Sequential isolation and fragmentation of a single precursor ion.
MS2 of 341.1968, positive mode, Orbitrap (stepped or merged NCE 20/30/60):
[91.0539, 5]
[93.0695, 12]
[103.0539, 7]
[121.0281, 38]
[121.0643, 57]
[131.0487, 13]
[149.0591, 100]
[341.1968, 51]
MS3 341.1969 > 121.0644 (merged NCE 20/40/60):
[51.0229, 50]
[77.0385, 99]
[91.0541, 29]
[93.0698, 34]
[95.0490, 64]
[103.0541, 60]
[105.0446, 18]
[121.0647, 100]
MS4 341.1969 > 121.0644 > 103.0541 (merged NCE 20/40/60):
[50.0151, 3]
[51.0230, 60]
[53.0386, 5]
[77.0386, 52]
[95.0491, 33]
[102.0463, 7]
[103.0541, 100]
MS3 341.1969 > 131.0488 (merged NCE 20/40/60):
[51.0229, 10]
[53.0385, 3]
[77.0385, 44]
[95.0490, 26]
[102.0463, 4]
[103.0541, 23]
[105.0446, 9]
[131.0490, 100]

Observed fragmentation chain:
C19H25N4O2+ -(C11H16N4O)-> C8H9O+ -(H2O)-> C8H7+
C19H25N4O2+ -(C10H18N4O)-> C9H7O+
{"adduct": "[M+H]+", "formula": "C19H24N4O2", "name": "4-(5-CYCLOPROPYL-4H-1,2,4-TRIAZOL-3-YL)-1-(2-ETHOXYBENZOYL)PIPERIDINE", "smiles": "CCOc1ccccc1C(=O)N1CCC(c2nc(C3CC3)n[nH]2)CC1"}
